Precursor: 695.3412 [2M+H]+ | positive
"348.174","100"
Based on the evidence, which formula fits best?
C18H25N3O2S
Formula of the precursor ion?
C36H51N6O4S2+
Instrument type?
Bruker timsTOF Pro 2
Which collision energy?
20 eV
CCS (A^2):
249.6
